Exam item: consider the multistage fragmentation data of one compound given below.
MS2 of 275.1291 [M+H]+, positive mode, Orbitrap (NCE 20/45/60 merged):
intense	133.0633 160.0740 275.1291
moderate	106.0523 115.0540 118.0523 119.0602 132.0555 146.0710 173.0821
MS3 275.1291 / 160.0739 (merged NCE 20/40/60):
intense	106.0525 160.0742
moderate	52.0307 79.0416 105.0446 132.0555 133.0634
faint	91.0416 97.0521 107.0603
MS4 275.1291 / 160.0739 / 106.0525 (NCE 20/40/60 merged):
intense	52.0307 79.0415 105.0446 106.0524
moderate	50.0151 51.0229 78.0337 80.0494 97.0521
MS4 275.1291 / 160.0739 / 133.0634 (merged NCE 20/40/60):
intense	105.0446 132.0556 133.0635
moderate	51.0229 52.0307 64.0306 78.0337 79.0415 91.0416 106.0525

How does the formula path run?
C17H15N4+, minus C9H7 gives C8H8N4+, minus C2H2N2 gives C6H6N2+
C17H15N4+, minus C9H7 gives C8H8N4+, minus CHN gives C7H7N3+
Molecular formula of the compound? C17H14N4. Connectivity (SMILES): C(#Cc1ccccc1)CNc1ccc(-n2cncn2)cc1.
